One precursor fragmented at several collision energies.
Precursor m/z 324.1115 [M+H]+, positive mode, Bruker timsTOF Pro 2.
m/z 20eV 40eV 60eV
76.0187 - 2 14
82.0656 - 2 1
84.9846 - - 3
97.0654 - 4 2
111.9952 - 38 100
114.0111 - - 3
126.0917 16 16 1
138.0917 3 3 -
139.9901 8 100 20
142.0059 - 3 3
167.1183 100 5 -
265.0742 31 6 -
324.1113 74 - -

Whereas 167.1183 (C9H15N2O+) is the most intense fragment under gentle conditions, 111.9952 (C5H3ClN+) prevails under harsh ones.
- Which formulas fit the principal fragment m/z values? 265.0742 C13H14ClN2O2+, 167.1183 C9H15N2O+, 139.9901 C6H3ClNO+, 126.0917 C7H12NO+, 111.9952 C5H3ClN+, 76.0187 C5H2N+
- What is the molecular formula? C15H18ClN3O3
- Structure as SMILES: CNC(=O)C12CCOCC1CN(C(=O)c1cncc(Cl)c1)C2
- Name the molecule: (3aR,7aR)-2-(5-chloropyridine-3-carbonyl)-N-methyl-octahydropyrano[3,4-c]pyrrole-7a-carboxamide
